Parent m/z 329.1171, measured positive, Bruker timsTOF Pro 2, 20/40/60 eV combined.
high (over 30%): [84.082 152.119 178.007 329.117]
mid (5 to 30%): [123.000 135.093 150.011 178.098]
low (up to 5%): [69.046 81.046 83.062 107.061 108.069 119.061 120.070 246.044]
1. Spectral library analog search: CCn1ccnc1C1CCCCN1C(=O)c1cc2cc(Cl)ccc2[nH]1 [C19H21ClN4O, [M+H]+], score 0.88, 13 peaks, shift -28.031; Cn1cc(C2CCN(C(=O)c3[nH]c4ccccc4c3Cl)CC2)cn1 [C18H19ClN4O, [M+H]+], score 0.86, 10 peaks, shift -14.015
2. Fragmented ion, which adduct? [M+H]+
3. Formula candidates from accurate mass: C13H26FO2PS2 (+0.7 ppm), C17H17ClN4O (+2.2 ppm), C12H25O6PS (-3.4 ppm), C17H25ClS2 (+3.7 ppm); 67 CHNOPSFCl formulas within 10 ppm
4. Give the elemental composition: C17H17ClN4O
5. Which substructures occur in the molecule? amide, benzene ring, indole, piperidine, imidazole, aryl chloride
6. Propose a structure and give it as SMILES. O=C(c1cc2cc(Cl)ccc2[nH]1)N1CCCCC1c1ncc[nH]1
